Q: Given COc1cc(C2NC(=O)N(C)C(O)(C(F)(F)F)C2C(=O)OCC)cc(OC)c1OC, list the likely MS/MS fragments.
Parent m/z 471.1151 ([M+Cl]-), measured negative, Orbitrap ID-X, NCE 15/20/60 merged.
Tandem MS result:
113.0240:63 C5H5O3-
183.0264:71
365.1338:100 C15H20F3N2O5-
